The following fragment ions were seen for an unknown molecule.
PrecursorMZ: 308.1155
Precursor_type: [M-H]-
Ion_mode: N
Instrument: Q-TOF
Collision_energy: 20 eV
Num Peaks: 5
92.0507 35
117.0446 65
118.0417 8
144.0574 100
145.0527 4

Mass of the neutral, [M-H]- basis: 308.1155 + 1.0073 = 309.1228 Da
Against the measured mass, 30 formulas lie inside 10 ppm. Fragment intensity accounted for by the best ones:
C16H15N5O2 +0.7 ppm, 100%
C13H16FN5O3 -3.0 ppm, 100%
C11H16ClN9 +3.4 ppm, 100%
C15H19NO6 +5.0 ppm, 100%
C14H14F3N5 +8.6 ppm, 100%
Fragment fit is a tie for C16H15N5O2 and C11H16ClN9. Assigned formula C16H15N5O2 (+0.7 ppm, RDBE 12).
Explaining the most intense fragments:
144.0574 C8H6N3-, loss of C8H8N2O2
117.0446 C7H5N2-, loss of C9H9N3O2
92.0507 C6H6N-, loss of C10H8N4O2
Q: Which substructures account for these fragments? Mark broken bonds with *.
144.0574 *c1cnn(-c2ccccc2)n1
92.0507 *Cc1ccc(*)nc1
The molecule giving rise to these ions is COc1ccc(CNC(=O)c2cnn(-c3ccccc3)n2)cn1 (C16H15N5O2).
